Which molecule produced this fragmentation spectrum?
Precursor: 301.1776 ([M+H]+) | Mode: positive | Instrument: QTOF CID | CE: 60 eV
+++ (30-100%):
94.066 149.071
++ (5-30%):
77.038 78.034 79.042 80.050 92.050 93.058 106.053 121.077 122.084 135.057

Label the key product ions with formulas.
149.071 C8H9N2O+, 121.077 C7H9N2+, 106.053 C6H6N2+, 94.066 C6H8N+, 93.058 C6H7N+, 92.050 C6H6N+, 79.042 C5H5N+, 78.034 C5H4N+
Formula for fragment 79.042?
C5H5N+
Formula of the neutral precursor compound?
C15H20N6O
Give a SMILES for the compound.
CN(C)c1ccc(C(=O)N2CCCCC2c2nc[nH]n2)cn1
